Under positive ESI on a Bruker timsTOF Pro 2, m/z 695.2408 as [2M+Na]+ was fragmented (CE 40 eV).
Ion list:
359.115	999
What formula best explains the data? C15H20N4O3S. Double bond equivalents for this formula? 8.
